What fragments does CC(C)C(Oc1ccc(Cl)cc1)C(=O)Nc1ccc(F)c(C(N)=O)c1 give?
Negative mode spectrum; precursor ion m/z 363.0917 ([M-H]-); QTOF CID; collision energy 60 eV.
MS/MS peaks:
mz,intensity,formula
91.0196,3,
126.9962,100,C6H4ClO-
150.0115,8,C8H5ClN-
200.0272,8,
220.0334,3,
CCS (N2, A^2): 189.4
